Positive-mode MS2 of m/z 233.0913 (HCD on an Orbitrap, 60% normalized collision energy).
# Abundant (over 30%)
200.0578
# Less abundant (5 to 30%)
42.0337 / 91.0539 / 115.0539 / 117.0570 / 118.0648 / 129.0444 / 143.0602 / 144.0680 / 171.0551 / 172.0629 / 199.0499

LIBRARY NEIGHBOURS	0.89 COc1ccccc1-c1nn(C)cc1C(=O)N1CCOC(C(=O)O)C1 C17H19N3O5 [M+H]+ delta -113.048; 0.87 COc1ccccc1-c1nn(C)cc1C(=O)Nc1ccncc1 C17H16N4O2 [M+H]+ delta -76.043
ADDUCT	[M+H]+
FORMULA	C12H12N2O3
FRAGMENTS	200.0578 C11H8N2O2+; 199.0499 C11H7N2O2+; 172.0629 C10H8N2O+; 171.0551 C10H7N2O+; 91.0539 C7H7+
SMILES	COc1ccccc1-c1nn(C)cc1C(=O)O
